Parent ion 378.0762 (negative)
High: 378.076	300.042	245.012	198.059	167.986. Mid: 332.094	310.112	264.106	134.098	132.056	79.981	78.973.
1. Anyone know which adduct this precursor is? [M-H]-
2. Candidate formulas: C15H19ClFNO7 (+0.2 ppm), C19H14ClN5O2 (-0.3 ppm), C12H13F4N7OS (-1.0 ppm), C11H20F2NO9P (-2.4 ppm); 69 CHNOPSFCl formulas within 5 ppm
3. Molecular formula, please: C19H14ClN5O2
4. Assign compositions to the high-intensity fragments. 300.042 C14H9ClN4O2-, 245.012 C12H6ClN2O2-, 167.986 C7H3ClNO2-
5. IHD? 15
6. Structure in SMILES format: Cc1[nH]nc2ncc(C(=O)Nc3ccc(Oc4ccncc4)c(Cl)c3)cc12
7. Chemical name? N-[3-chloro-4-(pyridin-4-yloxy)phenyl]-3-methyl-2H-pyrazolo[3,4-b]pyridine-5-carboxamide
8. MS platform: Orbitrap ID-X, MSn scans merged into one pseudo-MS2
9. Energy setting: NCE 20/40/45/60 merged
